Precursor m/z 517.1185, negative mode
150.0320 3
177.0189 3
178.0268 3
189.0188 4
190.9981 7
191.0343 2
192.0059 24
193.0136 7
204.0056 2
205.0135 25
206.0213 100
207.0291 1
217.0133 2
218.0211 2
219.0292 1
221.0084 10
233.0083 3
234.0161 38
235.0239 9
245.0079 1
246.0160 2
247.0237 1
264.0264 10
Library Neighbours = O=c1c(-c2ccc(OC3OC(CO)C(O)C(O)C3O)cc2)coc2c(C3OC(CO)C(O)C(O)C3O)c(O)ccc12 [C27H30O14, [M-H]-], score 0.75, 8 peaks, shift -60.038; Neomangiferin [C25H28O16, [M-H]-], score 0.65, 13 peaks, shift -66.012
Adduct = [M-H]-
Formula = C21H26O15
Fragments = 264.0264 C12H8O7-; 235.0239 C11H7O6-; 234.0161 C11H6O6-; 221.0084 C10H5O6-; 206.0213 C10H6O5-; 205.0135 C10H5O5-; 193.0136 C9H5O5-; 192.0059 C9H4O5-
Smiles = O=c1ccc2c(O)c(C3OC(CO)C(O)C(O)C3O)c(O)c(OC3OC(CO)C(O)C(O)C3O)c2o1
Instrument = Orbitrap ID-X
Collision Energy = NCE 60
